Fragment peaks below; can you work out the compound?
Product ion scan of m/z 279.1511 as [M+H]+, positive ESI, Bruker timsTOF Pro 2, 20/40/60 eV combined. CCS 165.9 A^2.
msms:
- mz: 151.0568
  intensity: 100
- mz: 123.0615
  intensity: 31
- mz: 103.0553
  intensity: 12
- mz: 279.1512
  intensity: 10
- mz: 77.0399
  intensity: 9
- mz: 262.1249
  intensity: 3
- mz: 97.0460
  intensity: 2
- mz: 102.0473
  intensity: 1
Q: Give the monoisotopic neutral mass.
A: 278.1431
Q: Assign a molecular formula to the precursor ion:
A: C15H20FN2O2+
Q: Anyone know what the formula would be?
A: C15H19FN2O2
Q: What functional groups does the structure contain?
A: amide; benzene ring; pyrrolidine; aryl fluoride
Q: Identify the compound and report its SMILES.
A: Cc1cc(C(=O)N2CC(C)C(C(N)=O)C2)cc(C)c1F
